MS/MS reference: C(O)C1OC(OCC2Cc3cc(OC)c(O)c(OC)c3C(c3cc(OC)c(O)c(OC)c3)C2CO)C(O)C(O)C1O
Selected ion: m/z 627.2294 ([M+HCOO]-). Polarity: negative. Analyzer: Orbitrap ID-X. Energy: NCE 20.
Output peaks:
233.0814	14
419.1677	8
581.2234	100
